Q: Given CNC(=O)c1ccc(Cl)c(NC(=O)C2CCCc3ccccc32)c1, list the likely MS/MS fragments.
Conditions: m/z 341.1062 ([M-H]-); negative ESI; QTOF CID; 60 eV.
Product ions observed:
WEAK [0-5%]:
126.013 [C6H5ClN-],152.134,82.030 [C4H4NO-]
MEDIUM [5-30%]:
183.033 [C8H8ClN2O-],115.030
STRONG [30-100%]:
151.991 [C7H3ClNO-],90.035 [C6H4N-]
Ion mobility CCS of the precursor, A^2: 185.7
